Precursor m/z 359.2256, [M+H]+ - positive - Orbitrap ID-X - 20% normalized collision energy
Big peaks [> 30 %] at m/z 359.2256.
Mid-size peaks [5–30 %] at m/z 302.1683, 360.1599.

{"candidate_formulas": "C17H28F2N4O2 (+0.8 ppm), C22H31ClN2 (+2.1 ppm), C20H30N4S (-2.2 ppm), C14H29F3N4O3 (-2.4 ppm), C16H33ClF2N2O2 (-4.3 ppm); 16 CHNOPSFCl formulas within 5 ppm", "formula": "C20H30N4S", "smiles": "CCC(C)(C)C1CCc2sc3ncnc(N4CCN(C)CC4)c3c2C1"}
